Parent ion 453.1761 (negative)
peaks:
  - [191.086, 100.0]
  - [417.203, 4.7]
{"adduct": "[M+Cl]-", "neutral_mass": "418.2072", "formula": "C18H34N4O3S2", "precursor_ion": "C18H34ClN4O3S2-", "fragments": "191.086 C7H15N2O2S-", "groups": "tertiary amine, sulfonamide, urea, thioether, piperidine", "smiles": "CS(=O)(=O)NCC1CCCCN1C(=O)NCC1(N2CCSCC2)CCCC1", "instrument": "Orbitrap ID-X", "collision_energy": "NCE 30%"}
